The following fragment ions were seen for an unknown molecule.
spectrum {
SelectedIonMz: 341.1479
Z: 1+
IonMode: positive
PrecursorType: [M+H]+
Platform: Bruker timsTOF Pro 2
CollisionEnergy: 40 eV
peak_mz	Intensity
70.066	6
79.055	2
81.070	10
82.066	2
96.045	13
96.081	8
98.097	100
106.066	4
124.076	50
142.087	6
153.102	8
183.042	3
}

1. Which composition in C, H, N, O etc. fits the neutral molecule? C17H19F3N2O2
2. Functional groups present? alcohol, urea, benzene ring, piperidine, trifluoromethyl, alkyne
3. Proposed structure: CC1(O)CCCN(C(=O)NCC#Cc2cccc(C(F)(F)F)c2)C1
4. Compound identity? 3-hydroxy-3-methyl-N-{3-[3-(trifluoromethyl)phenyl]prop-2-yn-1-yl}piperidine-1-carboxamide
